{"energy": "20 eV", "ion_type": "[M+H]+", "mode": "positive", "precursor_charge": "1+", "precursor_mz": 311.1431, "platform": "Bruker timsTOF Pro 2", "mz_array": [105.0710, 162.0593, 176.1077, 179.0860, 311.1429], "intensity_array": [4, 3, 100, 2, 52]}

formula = C15H22N2O3S
rdbe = 6
name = N-[2-(1,1-dioxo-1lambda6-thiomorpholin-4-yl)ethyl]-2-phenylpropanamide
smiles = CC(C(=O)NCCN1CCS(=O)(=O)CC1)c1ccccc1
